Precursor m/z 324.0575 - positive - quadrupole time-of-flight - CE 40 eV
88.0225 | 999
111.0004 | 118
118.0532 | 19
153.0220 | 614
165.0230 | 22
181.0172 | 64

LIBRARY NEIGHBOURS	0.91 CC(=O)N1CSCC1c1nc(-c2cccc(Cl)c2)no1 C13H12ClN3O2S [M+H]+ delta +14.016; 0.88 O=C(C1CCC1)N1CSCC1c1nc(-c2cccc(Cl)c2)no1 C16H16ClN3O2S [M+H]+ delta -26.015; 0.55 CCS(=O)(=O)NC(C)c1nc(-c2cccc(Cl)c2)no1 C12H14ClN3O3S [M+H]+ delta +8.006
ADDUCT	[M+H]+
CANDIDATE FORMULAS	C14H14ClN3O2S (+2.2 ppm), C10H13NO11 (+4.2 ppm), C10H12F3N5S2 (+5.0 ppm), C10H14ClN3O7 (-5.6 ppm); 87 CHNOPSFCl formulas within 10 ppm
FORMULA	C14H14ClN3O2S
PRECURSOR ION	C14H15ClN3O2S+
FRAGMENTS	153.0220 C7H6ClN2+; 111.0004 C6H4Cl+; 88.0225 C3H6NS+
GROUPS	amide, thioether, benzene ring, aryl chloride
SMILES	CCC(=O)N1CSCC1c1nc(-c2cccc(Cl)c2)no1
NAME	1-{4-[3-(3-chlorophenyl)-1,2,4-oxadiazol-5-yl]-1,3-thiazolidin-3-yl}propan-1-one
